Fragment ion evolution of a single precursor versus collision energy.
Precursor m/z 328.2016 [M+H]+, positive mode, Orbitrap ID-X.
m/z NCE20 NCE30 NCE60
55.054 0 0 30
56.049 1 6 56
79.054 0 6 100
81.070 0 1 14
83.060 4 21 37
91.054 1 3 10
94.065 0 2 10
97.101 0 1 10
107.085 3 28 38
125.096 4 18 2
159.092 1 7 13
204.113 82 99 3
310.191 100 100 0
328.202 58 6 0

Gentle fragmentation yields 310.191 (C19H24N3O+) as the main ion, while stronger fragmentation makes 79.054 (C6H7+) the main ion.
1. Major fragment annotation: 310.191 C19H24N3O+, 204.113 C11H14N3O+, 159.092 C10H11N2+, 125.096 C8H13O+, 107.085 C8H11+, 97.101 C7H13+, 91.054 C7H7+, 83.060 C4H7N2+
2. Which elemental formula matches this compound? C19H25N3O2
3. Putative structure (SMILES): Cc1c(NC(=O)CCC2CCCC2)c(=O)n(-c2ccccc2)n1C
